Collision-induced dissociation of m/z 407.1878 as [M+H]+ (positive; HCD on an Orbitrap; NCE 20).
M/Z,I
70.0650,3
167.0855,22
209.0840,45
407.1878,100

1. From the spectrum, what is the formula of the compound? C25H27ClN2O
2. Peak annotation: 209.0840 C11H14ClN2+, 167.0855 C13H11+
3. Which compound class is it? Benzenoids > Benzene and substituted derivatives > Diphenylmethanes
4. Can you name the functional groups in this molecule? alcohol; tertiary amine; aniline nitrogen; benzene ring; piperazine; aryl chloride
5. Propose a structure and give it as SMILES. OC(CN1CCN(c2cccc(Cl)c2)CC1)C(c1ccccc1)c1ccccc1
